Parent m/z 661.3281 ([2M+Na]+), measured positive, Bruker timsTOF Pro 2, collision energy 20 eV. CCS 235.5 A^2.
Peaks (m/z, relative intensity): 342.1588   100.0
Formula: C17H22FN3O2
Precursor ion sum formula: C34H44F2N6NaO4+
Assign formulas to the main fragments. 342.1588 C17H22FN3NaO2+
